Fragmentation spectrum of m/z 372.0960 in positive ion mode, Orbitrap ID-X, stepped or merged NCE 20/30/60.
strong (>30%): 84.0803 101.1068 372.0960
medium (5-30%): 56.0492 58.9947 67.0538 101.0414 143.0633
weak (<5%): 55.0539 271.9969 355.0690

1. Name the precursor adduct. [M+H]+
2. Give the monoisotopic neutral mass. 371.0891
3. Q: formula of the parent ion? C14H16F6N3S+
4. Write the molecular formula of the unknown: C14H15F6N3S
5. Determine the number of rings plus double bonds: 6
6. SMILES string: FC(F)(F)c1cc(NC(=S)NCC2CCCN2)cc(C(F)(F)F)c1
